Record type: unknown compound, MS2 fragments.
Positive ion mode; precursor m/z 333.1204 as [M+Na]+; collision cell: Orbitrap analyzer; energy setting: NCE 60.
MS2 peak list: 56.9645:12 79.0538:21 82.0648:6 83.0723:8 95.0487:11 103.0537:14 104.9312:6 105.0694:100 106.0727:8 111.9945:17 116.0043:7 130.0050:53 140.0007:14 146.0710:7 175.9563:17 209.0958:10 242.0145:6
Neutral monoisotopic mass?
310.1317
Exercise: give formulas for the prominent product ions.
105.0694 C8H9+; 103.0537 C8H7+; 79.0538 C6H7+
What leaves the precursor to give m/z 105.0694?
C10H9N2NaO3
Formula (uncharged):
C18H18N2O3
Calculate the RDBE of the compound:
11
What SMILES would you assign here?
COc1ccccc1OCC#CCNC(=O)Nc1ccccc1
